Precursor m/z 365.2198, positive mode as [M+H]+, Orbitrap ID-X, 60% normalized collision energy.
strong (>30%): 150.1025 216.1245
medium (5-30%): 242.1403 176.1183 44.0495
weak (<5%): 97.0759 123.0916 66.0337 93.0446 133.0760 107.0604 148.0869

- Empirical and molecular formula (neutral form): C19H24N8
- What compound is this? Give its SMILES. Cc1c(C)ncnc1N1CCN(c2cc(-n3nc(C)cc3C)ncn2)CC1
